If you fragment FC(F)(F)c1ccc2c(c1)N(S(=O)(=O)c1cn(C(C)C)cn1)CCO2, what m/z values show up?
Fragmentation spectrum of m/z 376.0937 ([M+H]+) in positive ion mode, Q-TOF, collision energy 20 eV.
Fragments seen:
[376.095,692] C15H17F3N3O3S+, [356.088,999] C15H16F2N3O3S+, [314.041,26] C12H10F2N3O3S+, [292.125,23], [203.056,940],
[191.049,24], [175.054,59], [173.039,291], [157.044,69] C6H9N2OS+
CCS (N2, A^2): 177.5
